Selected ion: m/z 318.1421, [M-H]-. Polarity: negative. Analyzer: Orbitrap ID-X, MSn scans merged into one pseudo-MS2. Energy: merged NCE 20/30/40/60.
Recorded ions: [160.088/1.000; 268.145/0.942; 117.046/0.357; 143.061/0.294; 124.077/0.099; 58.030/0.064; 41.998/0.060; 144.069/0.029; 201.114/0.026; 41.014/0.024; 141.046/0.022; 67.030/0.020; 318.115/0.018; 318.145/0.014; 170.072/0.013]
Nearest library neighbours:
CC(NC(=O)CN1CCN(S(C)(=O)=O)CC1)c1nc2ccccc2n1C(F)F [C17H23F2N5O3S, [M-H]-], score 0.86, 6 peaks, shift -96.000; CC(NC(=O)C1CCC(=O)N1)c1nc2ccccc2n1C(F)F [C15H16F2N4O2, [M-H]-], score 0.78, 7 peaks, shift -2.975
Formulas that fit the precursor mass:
C17H19F2N3O (-0.8 ppm), C12H19F6N3 (+3.3 ppm), C12H17N9O2 (-3.6 ppm), C12H22FN5O2S (+4.9 ppm); 15 CHNOPSFCl formulas within 5 ppm
Molecular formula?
C17H19F2N3O
What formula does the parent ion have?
C17H18F2N3O-
Which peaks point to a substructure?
41.998 = cyanate
Translate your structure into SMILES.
N(C(=O)CC1C=CCC1)C(C)c1nc2ccccc2n1C(F)F
